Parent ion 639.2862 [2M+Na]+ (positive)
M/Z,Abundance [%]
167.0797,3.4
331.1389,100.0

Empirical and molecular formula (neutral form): C14H20N4O4. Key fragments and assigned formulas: 167.0797 C6H12N2NaO2+. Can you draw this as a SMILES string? COc1ccc(NC(=O)NCC(=O)N2CCOCC2)c(C)n1. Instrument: Bruker timsTOF Pro 2. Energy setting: 20/40/60 eV combined. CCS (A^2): 256.4.
